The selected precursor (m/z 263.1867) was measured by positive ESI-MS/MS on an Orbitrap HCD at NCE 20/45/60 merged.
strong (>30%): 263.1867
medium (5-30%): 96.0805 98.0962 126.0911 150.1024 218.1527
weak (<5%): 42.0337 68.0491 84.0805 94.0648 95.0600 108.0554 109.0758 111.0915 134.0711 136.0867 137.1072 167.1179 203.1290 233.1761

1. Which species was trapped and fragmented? [M+H]+
2. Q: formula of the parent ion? C14H23N4O+
3. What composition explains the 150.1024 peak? C8H12N3+
4. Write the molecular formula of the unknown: C14H22N4O
5. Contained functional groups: tertiary amine, aniline nitrogen, pyridine, piperazine
6. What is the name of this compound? 5-[(2S,6S)-2,6-Dimethyl-4-(oxetan-3-yl)piperazin-1-yl]pyridin-2-amine
7. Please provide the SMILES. CC1CN(C2COC2)CC(C)N1c1ccc(N)nc1
